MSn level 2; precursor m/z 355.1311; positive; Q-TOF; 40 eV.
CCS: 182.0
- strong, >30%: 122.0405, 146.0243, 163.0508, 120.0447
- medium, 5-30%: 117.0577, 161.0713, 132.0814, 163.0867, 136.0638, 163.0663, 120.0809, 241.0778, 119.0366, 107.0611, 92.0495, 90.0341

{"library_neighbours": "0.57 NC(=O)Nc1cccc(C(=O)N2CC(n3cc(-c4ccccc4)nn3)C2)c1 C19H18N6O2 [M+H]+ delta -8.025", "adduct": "[M+H]+", "neutral_mass": "354.1241", "formula": "C17H15FN6O2", "fragments": "163.0867 C9H11N2O+; 163.0508 C8H7N2O2+; 161.0713 C9H9N2O+; 146.0243 C8H4NO2+; 120.0447 C7H6NO+", "name": "4-{2-[5-(4-fluorophenyl)-2H-1,2,3,4-tetrazol-2-yl]propanamido}benzamide", "smiles": "CC(C(=O)Nc1ccc(C(N)=O)cc1)n1nnc(-c2ccc(F)cc2)n1"}
